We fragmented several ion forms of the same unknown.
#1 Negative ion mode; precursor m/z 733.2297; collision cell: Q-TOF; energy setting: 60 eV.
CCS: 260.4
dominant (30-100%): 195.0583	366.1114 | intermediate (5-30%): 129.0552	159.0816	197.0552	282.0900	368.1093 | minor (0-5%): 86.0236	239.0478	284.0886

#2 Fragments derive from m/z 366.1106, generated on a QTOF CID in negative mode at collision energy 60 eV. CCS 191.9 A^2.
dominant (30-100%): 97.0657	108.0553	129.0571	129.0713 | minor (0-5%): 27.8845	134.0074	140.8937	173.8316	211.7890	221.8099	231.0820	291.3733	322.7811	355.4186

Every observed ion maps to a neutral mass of 367.1185 from 733.2297 as [2M-H]-, 367.1179 from 366.1106 as [M-H]-.
1. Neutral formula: C18H22ClNO5
2. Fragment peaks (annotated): from the [2M-H]- precursor, 366.1114 C18H21ClNO5-, 282.0900 C14H17ClNO3-, 195.0583 C11H12ClO-, 159.0816 C11H11O-, 129.0552 C6H9O3-
3. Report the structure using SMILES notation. O=C(O)CC1CN(C(=O)C2(c3ccc(Cl)cc3)CCOCC2)CCO1
